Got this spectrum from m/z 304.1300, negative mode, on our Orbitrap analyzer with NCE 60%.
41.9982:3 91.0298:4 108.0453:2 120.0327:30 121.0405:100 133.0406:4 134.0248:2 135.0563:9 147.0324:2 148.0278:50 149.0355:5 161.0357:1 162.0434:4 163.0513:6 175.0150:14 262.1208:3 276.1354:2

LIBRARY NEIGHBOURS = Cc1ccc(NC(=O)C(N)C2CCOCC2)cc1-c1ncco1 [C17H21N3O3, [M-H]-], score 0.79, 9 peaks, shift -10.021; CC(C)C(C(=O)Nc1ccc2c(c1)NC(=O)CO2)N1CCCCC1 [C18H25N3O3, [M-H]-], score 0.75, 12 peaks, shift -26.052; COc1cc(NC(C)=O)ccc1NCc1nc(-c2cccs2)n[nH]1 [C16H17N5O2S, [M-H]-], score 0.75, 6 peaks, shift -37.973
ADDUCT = [M-H]-
FORMULA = C15H19N3O4
PRECURSOR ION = C15H18N3O4-
DIAGNOSTIC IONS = 41.9982 = cyanate
GROUPS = amide, lactam, primary amine, benzene ring
SMILES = NC(C(=O)Nc1ccc2c(c1)OCC(=O)N2)C1CCOCC1
